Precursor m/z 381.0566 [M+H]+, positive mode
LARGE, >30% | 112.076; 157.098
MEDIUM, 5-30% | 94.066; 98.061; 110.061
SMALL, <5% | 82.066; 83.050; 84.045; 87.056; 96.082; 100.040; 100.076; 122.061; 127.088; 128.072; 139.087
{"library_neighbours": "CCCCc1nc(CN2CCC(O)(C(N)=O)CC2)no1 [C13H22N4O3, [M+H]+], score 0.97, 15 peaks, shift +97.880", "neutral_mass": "380.0484", "formula": "C15H17BrN4O3", "rdbe": "9", "smiles": "NC(=O)C1(O)CCN(Cc2nnc(-c3ccccc3Br)o2)CC1", "instrument": "Bruker timsTOF Pro 2", "collision_energy": "60 eV", "ccs": "181.6"}
